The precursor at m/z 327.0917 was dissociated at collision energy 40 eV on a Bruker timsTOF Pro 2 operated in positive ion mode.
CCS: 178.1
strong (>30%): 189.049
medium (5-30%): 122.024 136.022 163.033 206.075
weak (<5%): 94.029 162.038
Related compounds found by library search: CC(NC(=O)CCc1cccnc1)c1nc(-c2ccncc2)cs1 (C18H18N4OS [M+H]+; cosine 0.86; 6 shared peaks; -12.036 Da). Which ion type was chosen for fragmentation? [M+H]+. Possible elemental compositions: C16H14N4O2S (+2.1 ppm), C15H16ClFN2O3 (+3.3 ppm), C11H12F2N8S (-9.0 ppm); 83 CHNOPSFCl formulas within 10 ppm. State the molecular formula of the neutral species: C16H14N4O2S. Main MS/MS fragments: 206.075 C10H12N3S+; 189.049 C10H9N2S+; 163.033 C8H7N2S+; 122.024 C6H4NO2+. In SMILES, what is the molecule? c1(-c2cccnc2)csc(C(C)NC(=O)c2ccncc2O)n1.
